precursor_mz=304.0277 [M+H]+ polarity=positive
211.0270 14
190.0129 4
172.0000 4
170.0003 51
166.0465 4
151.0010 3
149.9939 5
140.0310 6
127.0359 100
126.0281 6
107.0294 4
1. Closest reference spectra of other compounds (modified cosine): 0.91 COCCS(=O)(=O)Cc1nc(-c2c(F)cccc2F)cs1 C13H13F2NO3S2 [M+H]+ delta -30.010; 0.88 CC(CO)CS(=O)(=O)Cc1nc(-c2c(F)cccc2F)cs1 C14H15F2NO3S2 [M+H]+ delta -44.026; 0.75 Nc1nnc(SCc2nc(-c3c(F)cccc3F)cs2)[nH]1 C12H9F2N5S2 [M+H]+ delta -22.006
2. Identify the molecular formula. C12H11F2NO2S2
3. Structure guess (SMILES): Fc1cccc(F)c1-c1csc(CS(=O)(=O)CC)n1
4. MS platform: Bruker timsTOF Pro 2
5. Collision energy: 60 eV
6. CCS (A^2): 157.7
